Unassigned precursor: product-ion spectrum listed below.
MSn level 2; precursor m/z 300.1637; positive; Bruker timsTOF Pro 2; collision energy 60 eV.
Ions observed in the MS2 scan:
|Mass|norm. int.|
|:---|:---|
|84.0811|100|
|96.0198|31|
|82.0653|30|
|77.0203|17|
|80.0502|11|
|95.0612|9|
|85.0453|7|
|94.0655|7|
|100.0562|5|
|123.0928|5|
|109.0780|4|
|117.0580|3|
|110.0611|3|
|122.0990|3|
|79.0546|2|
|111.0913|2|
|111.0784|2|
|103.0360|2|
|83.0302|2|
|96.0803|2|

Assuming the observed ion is [M+H]+, M is 300.1637 - 1.0073 = 299.1564 Da.
Within 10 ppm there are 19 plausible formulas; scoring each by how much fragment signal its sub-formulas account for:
C13H19F2N5O +2.2 ppm, 100%
C13H22FN5S -5.3 ppm, 80%
C16H18FN5 +6.0 ppm, 80%
C12H21N5O4 -9.8 ppm, 87%
Result: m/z 85.0453 explained (C5H6F+, C13H19F2N5O); not explained (C12H21N5O4).
The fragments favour C13H19F2N5O (+2.2 ppm; RDBE 6).
Diagnostic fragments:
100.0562 C5H7FN+, loss of C8H13FN4O
96.0198 C3H2N3O+, loss of C10H18F2N2
85.0453 C5H6F+, loss of C8H14FN5O
84.0811 C5H10N+, loss of C8H10F2N4O; tetrahydropyridinium (piperidine type)
82.0653 C5H8N+, loss of C8H12F2N4O
77.0203 C3H3F2+, loss of C10H17N5O
Pretty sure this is N-[2-(2,2-difluorocyclopropyl)ethyl]-1-(piperidin-4-yl)-1H-1,2,3-triazole-5-carboxamide, C13H19F2N5O, SMILES N(CCC1CC1(F)F)C(=O)c1cnnn1C1CCNCC1.
